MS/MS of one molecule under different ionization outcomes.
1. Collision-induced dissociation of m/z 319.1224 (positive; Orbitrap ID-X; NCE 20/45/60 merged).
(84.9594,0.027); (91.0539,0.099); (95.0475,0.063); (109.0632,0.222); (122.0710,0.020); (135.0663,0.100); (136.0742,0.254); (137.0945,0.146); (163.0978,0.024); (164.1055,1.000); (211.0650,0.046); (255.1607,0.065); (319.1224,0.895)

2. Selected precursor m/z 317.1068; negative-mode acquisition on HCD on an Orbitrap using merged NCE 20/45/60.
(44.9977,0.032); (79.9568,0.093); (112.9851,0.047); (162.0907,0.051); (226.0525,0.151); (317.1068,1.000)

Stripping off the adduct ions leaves 318.1151 from 319.1224 as [M+H]+; 318.1141 from 317.1068 as [M-H]-.
Formula: C15H18N4O2S
Exercise: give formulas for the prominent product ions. from the [M+H]+ precursor, 164.1055 C8H12N4+; 137.0945 C7H11N3+; 136.0742 C6H8N4+; 135.0663 C6H7N4+; 109.0632 C5H7N3+
Predicted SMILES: O=S(=O)(Cc1ccccc1)Nc1cnc(N2CCCC2)nc1
